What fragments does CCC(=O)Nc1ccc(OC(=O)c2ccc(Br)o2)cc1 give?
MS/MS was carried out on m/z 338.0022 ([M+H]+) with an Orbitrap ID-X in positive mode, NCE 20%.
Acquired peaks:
HIGH:
338.0015; 172.9232
MID:
281.9754
LOW:
259.0828; 203.0564
